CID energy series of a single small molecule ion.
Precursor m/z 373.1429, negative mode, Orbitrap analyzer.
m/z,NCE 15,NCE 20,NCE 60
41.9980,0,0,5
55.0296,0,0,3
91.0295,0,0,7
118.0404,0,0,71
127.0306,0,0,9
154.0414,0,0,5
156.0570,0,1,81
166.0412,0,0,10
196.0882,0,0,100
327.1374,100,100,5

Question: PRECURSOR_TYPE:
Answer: [M+HCOO]-
Question: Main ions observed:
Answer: 327.1374 C16H16FN6O-, 156.0570 C9H6N3-, 118.0404 C6H4N3-
Question: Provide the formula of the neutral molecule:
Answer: C16H17FN6O
Question: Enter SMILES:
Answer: Cc1nc(N(C)CC2CN(c3ccc(C#N)cn3)C2)[nH]c(=O)c1F
